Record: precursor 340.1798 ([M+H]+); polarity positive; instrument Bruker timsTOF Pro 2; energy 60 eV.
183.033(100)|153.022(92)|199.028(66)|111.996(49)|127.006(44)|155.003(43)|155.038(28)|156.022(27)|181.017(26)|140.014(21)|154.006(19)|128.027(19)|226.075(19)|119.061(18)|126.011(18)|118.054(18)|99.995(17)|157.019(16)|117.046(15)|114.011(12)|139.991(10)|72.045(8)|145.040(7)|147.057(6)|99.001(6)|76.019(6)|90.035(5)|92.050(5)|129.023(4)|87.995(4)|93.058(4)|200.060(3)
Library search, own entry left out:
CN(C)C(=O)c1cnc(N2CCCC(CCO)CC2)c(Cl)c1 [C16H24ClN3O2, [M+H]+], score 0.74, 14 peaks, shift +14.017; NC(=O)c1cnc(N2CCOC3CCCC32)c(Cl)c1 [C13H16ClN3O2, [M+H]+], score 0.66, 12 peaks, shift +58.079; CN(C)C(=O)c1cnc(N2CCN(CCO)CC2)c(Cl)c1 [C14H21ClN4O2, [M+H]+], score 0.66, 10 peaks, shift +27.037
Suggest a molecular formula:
C17H26ClN3O2
Identified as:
5-chloro-6-{[2-(cycloheptyloxy)ethyl]amino}-N,N-dimethylpyridine-3-carboxamide
Output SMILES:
CN(C)C(=O)c1cnc(NCCOC2CCCCCC2)c(Cl)c1
